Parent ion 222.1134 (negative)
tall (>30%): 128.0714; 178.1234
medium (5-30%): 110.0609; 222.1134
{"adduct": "[M-H]-", "neutral_mass": "223.1208", "candidate_formulas": "C10H19F2NS (+0.2 ppm), C12H17NO3 (-0.7 ppm), C7H18ClN5O (+3.1 ppm), C6H18N5O2P (+3.9 ppm)", "formula": "C12H17NO3", "precursor_ion": "C12H16NO3-", "fragments": "178.1234 C11H16NO-; 128.0714 C6H10NO2-; 110.0609 C6H8NO-", "rdbe": "5", "smiles": "C1C=CCC1C(=O)N1CCCC(C(=O)O)C1", "name": "1-(cyclopent-3-ene-1-carbonyl)piperidine-3-carboxylic acid", "instrument": "Orbitrap ID-X", "collision_energy": "30% (normalized)"}
